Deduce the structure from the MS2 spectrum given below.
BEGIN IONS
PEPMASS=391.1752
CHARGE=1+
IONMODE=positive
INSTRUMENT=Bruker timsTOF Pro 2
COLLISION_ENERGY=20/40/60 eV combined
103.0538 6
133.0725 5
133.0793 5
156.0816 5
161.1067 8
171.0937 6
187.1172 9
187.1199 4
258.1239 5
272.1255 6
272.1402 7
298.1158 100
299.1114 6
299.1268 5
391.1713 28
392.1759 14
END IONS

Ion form [M+Na]+; neutral M computed as 391.1752 - 22.9892 = 368.1860.
My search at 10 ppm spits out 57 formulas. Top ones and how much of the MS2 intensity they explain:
C17H25FN4O4 0.0 ppm, 92%
C13H24N10OS +1.2 ppm, 92%
C20H24N4O3 +3.1 ppm, 90%
C15H25ClN8O +5.4 ppm, 92%
Candidate C20H24N4O3 preferred (+3.1 ppm, RDBE 11); candidates such as C17H25FN4O4 achieve the same coverage only with more heteroatom kinds.
Annotated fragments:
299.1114 C13H16N4NaO3+, loss of C7H8
298.1158 C14H17N3NaO3+, loss of C6H7N
171.0937 C11H11N2+, loss of C9H13N2NaO3
161.1067 C10H13N2+, loss of C10H11N2NaO3
103.0538 C8H7+, loss of C12H17N4NaO3
Cleaved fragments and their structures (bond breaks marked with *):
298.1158 *C(=O)NC(=O)CNc1ccccc1N1CCC(O)CC1
171.0937 *Nc1ccccc1N1CCC(*)CC1
Formula C20H24N4O3 - structure N(C(=O)NC(=O)CNc1ccccc1N1CCC(O)CC1)c1ccccc1.
